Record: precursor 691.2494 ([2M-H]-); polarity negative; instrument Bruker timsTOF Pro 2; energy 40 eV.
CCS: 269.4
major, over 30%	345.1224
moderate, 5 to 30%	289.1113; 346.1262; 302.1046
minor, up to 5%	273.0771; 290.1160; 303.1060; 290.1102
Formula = C17H14N8O
Fragments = 345.1224 C17H13N8O-
Smiles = Cc1nc(-c2cccc(C(=O)Nc3cccc(-c4nnn[nH]4)c3)c2)n[nH]1
